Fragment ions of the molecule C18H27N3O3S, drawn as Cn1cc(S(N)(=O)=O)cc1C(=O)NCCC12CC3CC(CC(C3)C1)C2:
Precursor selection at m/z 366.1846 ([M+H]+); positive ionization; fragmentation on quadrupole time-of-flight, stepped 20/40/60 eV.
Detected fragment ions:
77.039 [0.033]
79.054 [0.065]
80.050 [0.024]
81.057 [0.039]
81.070 [0.035]
82.065 [0.027]
91.054 [0.027]
93.070 [0.087]
96.045 [0.102]
98.060 [0.022]
107.086 [0.075]
108.045 [0.057]
135.117 [0.211]
144.012 [0.287]
161.039 [0.092]
163.149 [0.025]
187.018 [0.425]
189.015 [0.030]
287.212 [0.023]
366.185 [1.000]
Ion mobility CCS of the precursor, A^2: 199.3
